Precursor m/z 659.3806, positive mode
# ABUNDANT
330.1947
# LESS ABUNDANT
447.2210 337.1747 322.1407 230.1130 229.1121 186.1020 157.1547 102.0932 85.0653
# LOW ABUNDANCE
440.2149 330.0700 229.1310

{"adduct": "[2M+H]+", "formula": "C17H23N5O2", "smiles": "N#Cc1ccc(N2CCC(NC(=O)N3CCCC(O)C3)CC2)nc1", "instrument": "Bruker timsTOF Pro 2", "collision_energy": "20/40/60 eV combined", "ccs": "257.0"}
